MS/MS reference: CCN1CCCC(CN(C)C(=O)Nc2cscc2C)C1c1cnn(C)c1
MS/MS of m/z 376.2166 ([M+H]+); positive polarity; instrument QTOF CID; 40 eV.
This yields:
72.081(98) = C4H10N+
95.061(837) = C5H7N2+
108.081(95) = C7H10N+
110.097(75) = C7H12N+
124.112(178) = C8H14N+
126.037(71)
135.092(999) = C8H11N2+
140.017(88) = C6H6NOS+
149.108(250) = C9H13N2+
161.108(159) = C10H13N2+
163.123(68) = C10H15N2+
183.059(108) = C8H11N2OS+
192.150(545) = C11H18N3+
194.166(442) = C11H20N3+
206.166(518) = C12H20N3+
CCS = 191.6
